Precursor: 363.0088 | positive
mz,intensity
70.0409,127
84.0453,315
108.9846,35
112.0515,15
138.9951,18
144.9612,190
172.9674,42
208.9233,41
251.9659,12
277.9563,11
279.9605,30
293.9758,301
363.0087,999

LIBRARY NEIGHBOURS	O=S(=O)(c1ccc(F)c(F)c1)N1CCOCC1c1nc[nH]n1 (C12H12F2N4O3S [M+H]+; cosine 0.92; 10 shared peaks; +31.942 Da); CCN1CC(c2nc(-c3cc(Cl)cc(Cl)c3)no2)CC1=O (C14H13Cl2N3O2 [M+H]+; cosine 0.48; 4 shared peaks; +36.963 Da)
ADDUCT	[M+H]+
CANDIDATE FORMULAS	C12H12Cl2N4O3S (+2.2 ppm), C15H7F5O3S (-5.8 ppm), C9H16Cl2N4O3S2 (-7.1 ppm); 171 CHNOPSFCl formulas within 10 ppm
FORMULA	C12H12Cl2N4O3S
FRAGMENTS	293.9758 C10H10Cl2NO3S+, 208.9233 C6H3Cl2O2S+, 144.9612 C6H3Cl2+, 108.9846 C6H2Cl+, 84.0453 C4H6NO+, 70.0409 C2H4N3+
SMILES	O=S(=O)(c1cc(Cl)cc(Cl)c1)N1CCOCC1c1nc[nH]n1
NAME	4-(3,5-dichlorobenzenesulfonyl)-3-(1H-1,2,4-triazol-3-yl)morpholine
INSTRUMENT	Bruker timsTOF Pro 2
COLLISION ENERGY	20/40/60 eV combined
CCS	177.5
